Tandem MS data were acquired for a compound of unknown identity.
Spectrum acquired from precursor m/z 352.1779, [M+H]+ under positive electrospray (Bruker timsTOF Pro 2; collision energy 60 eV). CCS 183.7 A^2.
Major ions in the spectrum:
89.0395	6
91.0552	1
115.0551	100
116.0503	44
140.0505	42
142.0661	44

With [M+H]+ as the ion type, we get M = 352.1779 - 1.0073 = 351.1706.
38 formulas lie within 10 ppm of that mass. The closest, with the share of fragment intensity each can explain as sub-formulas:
C19H21N5O2 +3.1 ppm, 100%
C14H22ClN9 +5.6 ppm, 100%
C14H19F2N9 -7.2 ppm, 100%
C24H21N3 -8.3 ppm, 100%
NOTE: C19H21N5O2 and C24H21N3 tie on coverage -> reporting C19H21N5O2 (+3.1 ppm, RDBE 12)
My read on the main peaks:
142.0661 C10H8N+, loss of C9H14N4O2
140.0505 C10H6N+, loss of C9H16N4O2
116.0503 C8H6N+, loss of C11H16N4O2
115.0551 C9H7+, loss of C10H15N5O2
Which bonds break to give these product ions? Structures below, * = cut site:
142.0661 *C1(c2ccc(C#N)cc2)CC1
140.0505 *C1(c2ccc(C#N)cc2)CC1
115.0551 *c1ccc(C2(*)CC2)cc1
Taken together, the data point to CCn1cnnc1C1CN(C(=O)C2(c3ccc(C#N)cc3)CC2)CCO1 (C19H21N5O2).
Isomers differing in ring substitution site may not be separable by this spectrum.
